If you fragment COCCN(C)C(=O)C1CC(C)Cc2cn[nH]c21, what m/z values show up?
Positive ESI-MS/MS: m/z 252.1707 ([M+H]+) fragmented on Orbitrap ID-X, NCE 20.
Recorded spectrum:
ProductMz:
58.0652; 90.0914; 135.0918; 163.0867; 220.1448; 252.1708
norm. int.:
11; 100; 56; 3; 20; 33
